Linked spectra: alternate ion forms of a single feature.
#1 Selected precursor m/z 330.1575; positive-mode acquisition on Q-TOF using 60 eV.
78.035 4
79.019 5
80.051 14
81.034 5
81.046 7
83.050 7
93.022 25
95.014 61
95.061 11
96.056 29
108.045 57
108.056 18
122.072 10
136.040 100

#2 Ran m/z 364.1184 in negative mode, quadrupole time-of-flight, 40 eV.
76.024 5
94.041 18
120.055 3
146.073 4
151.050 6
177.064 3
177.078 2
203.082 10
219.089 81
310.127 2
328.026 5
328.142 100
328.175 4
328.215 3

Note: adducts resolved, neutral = 329.1502 from 330.1575 as [M+H]+, 329.1490 from 364.1184 as [M+Cl]-.
1. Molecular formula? C16H19N5O3
2. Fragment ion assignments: from the [M+Cl]- precursor, 328.142 C16H18N5O3-; 219.089 C10H11N4O2-; 203.082 C11H11N2O2-; 151.050 C7H7N2O2-; 94.041 C4H4N3-
3. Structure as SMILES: COc1ccc(C(=O)NC2CCOCC2Nc2ccncn2)cn1
